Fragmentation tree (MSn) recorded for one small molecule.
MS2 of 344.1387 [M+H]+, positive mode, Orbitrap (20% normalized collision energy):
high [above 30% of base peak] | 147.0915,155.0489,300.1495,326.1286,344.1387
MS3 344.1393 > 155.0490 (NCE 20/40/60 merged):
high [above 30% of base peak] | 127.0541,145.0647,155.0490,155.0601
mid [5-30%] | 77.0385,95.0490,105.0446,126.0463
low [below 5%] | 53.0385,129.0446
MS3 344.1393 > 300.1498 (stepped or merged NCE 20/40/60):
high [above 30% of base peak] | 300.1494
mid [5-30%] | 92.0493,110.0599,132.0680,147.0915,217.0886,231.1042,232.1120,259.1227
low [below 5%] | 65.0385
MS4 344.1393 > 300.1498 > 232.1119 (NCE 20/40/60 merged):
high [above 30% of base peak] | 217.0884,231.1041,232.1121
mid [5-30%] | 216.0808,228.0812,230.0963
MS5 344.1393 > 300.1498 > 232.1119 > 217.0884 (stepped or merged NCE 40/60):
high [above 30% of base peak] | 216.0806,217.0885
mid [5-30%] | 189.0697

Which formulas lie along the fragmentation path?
C21H18N3O2+ -(C10H11N3O)-> C11H7O+
C21H18N3O2+ -(CO2)-> C20H18N3+
Q: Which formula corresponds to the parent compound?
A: C21H17N3O2
Q: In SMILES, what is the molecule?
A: Cc1nc2cccc(C)n2c(=O)c1NC(=O)c1ccc2ccccc2c1
